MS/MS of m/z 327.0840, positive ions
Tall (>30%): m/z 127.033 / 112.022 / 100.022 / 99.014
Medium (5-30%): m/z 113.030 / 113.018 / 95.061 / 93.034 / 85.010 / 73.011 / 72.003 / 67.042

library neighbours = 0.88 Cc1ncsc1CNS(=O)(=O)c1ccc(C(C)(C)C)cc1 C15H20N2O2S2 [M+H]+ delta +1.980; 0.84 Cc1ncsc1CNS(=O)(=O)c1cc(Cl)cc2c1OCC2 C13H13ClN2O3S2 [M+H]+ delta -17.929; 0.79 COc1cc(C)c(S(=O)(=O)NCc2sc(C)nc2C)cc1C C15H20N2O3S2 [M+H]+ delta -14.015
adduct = [M+H]+
formula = C14H18N2O3S2
fragments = 127.033 C5H7N2S+; 112.022 C5H6NS+; 100.022 C4H6NS+
smiles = Cc1ncsc1CNS(=O)(=O)c1ccc(OC(C)C)cc1
name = N-[(4-methyl-1,3-thiazol-5-yl)methyl]-4-(propan-2-yloxy)benzene-1-sulfonamide
instrument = Bruker timsTOF Pro 2
collision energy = 60 eV
ccs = 181.6
